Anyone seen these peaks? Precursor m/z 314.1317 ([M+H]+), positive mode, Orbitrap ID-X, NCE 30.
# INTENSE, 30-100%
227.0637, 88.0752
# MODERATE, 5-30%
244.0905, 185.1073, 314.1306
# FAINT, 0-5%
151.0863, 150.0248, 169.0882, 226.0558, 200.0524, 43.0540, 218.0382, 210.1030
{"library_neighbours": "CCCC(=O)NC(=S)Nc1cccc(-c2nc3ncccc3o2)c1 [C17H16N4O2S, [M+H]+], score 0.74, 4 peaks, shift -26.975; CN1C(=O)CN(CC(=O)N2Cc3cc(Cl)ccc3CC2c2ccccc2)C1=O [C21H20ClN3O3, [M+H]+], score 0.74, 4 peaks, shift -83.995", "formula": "C17H19N3OS", "fragments": "244.0905 C13H14N3S+; 227.0637 C13H11N2S+; 185.1073 C12H13N2+; 88.0752 C4H10NO+", "smiles": "CC(C)C(=O)NC(=S)Nc1ccc(Nc2ccccc2)cc1"}
